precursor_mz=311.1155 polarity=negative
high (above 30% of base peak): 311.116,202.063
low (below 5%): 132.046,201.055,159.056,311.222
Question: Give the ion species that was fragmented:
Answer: [M-H]-
Question: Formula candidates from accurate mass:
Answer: C16H16N4O3 (+1.7 ppm), C16H24O2S2 (+3.2 ppm), C12H24O7S (-4.8 ppm), C8H21ClN8OS (-6.3 ppm); 41 CHNOPSFCl formulas within 10 ppm
Question: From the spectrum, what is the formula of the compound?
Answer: C16H16N4O3
Question: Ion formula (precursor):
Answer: C16H15N4O3-
Question: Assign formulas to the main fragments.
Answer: 202.063 C10H8N3O2-
Question: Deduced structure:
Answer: C(NC(=O)c1nn(-c2ccccc2)cc1O)c1c(C)noc1C
Question: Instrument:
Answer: Bruker timsTOF Pro 2
Question: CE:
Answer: 20 eV
Question: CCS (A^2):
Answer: 180.4
